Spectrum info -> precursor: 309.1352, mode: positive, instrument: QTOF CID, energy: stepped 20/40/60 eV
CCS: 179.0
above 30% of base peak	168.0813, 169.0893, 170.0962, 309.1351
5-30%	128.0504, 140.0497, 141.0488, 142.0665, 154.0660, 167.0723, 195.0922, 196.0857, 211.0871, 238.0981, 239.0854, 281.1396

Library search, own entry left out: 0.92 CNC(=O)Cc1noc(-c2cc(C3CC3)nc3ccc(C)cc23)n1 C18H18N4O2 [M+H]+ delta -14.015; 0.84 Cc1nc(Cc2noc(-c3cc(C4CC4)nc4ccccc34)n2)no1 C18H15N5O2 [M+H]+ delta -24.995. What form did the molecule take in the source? [M+H]+. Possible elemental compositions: C12H19F3N4S (-1.1 ppm), C17H16N4O2 (+1.9 ppm), C16H20O6 (+6.3 ppm), C13H22ClFN2O3 (-7.7 ppm); 37 CHNOPSFCl formulas within 10 ppm. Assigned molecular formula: C17H16N4O2. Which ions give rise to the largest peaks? 170.0962 C12H12N+, 169.0893 C12H11N+, 168.0813 C12H10N+. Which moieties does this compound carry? amide, benzene ring, pyridine. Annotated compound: 2-[5-(2-cyclopropylquinolin-4-yl)-1,2,4-oxadiazol-3-yl]-N-methylacetamide. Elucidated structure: CNC(=O)Cc1noc(-c2cc(C3CC3)nc3ccccc23)n1.
